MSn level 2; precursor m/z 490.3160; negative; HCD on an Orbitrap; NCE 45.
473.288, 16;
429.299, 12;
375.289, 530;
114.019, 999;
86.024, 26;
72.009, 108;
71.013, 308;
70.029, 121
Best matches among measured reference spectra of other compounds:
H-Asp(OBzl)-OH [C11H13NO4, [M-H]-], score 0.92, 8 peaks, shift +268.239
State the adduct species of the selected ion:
[M-H]-
Which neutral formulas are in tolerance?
C22H46FN7S2 (-1.5 ppm), C24H47ClFN5S (+1.6 ppm), C32H45NOS (+2.2 ppm), C28H45NO6 (-2.9 ppm), C24H41F4N5O (-2.9 ppm); 28 CHNOPSFCl formulas within 5 ppm
Provide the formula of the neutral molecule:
C28H45NO6
Write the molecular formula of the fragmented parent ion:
C28H44NO6-
Write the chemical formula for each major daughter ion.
375.289 C24H39O3-, 114.019 C4H4NO3-, 72.009 C2H2NO2-, 71.013 C3H3O2-, 70.029 C3H4NO-
Structure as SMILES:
CC(CCC(=O)O)C1CCC2C3CCC4CC(OC(=O)C(N)CC(=O)O)CCC4(C)C3CCC12C
Structure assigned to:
alpha-2,3-sialyltransferase-IN-1
